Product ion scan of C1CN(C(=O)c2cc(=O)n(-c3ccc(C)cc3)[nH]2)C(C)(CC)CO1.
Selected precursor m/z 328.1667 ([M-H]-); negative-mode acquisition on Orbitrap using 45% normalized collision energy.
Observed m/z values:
40.0188  13
41.9981  15
65.9981  19
66.0345  2
106.0658  2
130.0658  24
131.0610  24
171.0559  63
173.0716  11
186.0794  3
201.0664  4
242.0931  3
258.0880  2
284.1402  8
285.1244  2
300.1716  21
328.1665  100
